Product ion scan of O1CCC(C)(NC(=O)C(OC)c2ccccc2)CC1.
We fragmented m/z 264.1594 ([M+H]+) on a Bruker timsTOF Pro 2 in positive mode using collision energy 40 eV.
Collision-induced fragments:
Ion m/z	RA	annotation
77.0385	3	C6H5+
79.0545	20	C6H7+
81.0700	4	C6H9+
91.0541	2	C7H7+
97.0651	10	C6H9O+
99.0812	2	C6H11O+
106.0654	100	C7H8N+
121.0656	5	C8H9O+
134.0606	16	C8H8NO+
